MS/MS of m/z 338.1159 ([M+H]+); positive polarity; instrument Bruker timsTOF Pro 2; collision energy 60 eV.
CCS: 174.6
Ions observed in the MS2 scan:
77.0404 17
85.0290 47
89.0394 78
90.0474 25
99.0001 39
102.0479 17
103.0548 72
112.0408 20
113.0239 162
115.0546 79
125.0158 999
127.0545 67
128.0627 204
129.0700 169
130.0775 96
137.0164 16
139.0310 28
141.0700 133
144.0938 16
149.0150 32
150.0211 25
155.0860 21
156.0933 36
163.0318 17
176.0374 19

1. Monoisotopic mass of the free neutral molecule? 337.1081
2. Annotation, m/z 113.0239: C5H5O3+
3. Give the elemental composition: C17H20ClNO4
4. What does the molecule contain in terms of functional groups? carboxylic acid; amide; benzene ring; aryl chloride
5. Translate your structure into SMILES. O=C(O)C1CC1C(=O)NCC1(c2ccccc2Cl)CCOCC1
